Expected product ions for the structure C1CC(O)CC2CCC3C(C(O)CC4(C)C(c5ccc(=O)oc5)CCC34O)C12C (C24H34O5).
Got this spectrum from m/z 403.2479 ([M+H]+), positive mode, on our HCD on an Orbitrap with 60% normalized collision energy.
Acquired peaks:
strong (>30%): 67.0540 [C5H7+] 79.0540 [C6H7+] 81.0697 [C6H9+] 91.0541 [C7H7+] 93.0697 [C7H9+] 95.0853 [C7H11+] 105.0698 [C8H9+] 107.0854 [C8H11+] 119.0855 [C9H11+] 131.0855 [C10H11+] 133.1014 [C10H13+] 143.0857 [C11H11+] 145.1012 [C11H13+]
medium (5-30%): 121.1011 [C9H13+] 159.0802 [C11H11O+] 159.1172 [C12H15+]
